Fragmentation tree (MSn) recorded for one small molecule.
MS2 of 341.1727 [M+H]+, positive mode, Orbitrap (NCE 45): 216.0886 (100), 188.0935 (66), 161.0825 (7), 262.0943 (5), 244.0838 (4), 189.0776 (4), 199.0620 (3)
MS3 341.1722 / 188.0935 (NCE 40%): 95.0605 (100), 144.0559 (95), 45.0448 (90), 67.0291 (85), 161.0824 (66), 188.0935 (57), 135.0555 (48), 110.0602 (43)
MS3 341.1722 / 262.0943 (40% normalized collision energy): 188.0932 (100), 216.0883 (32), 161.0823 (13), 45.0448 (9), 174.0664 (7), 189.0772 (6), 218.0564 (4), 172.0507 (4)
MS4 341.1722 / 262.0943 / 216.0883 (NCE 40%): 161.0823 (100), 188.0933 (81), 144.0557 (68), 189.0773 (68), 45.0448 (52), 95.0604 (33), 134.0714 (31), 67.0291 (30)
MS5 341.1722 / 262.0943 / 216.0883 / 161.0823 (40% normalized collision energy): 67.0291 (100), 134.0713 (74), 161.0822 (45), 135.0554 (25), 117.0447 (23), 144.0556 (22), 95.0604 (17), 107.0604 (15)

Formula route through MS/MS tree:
C17H21N6O2+, minus C8H11NO2 gives C9H10N5+
C17H21N6O2+, minus C3H11O2 gives C14H10N6+
Formula	C17H20N6O2
Name	Tomivosertib
Smiles	Cc1cc(Nc2cc(N)ncn2)c(=O)n2c1C(=O)NC21CCCCC1
